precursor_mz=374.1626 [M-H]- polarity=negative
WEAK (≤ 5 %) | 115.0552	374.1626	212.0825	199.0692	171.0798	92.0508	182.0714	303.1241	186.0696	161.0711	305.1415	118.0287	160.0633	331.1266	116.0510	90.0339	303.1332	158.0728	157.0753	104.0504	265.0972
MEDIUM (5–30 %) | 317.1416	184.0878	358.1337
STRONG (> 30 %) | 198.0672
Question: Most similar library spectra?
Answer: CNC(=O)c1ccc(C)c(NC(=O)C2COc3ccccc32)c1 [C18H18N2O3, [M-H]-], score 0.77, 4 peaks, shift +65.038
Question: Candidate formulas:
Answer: C21H21N5O2 (+0.9 ppm), C12H28Cl2FN7O (-4.7 ppm), C15H23F2N5O4 (-5.2 ppm), C15H26ClN5O4 (+6.8 ppm), C12H24F3N5O5 (-8.2 ppm); 70 CHNOPSFCl formulas within 10 ppm
Question: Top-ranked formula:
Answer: C21H21N5O2
Question: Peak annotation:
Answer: 317.1416 C19H17N4O-; 198.0672 C11H8N3O-; 184.0878 C11H10N3-
Question: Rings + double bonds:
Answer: 14
Question: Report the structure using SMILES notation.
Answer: Cc1ccccc1-c1cc(NC(=O)c2ccc(N3CCNC3=O)cc2)n(C)n1
Question: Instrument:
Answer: Bruker timsTOF Pro 2
Question: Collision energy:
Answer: 60 eV
Question: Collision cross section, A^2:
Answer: 206.2
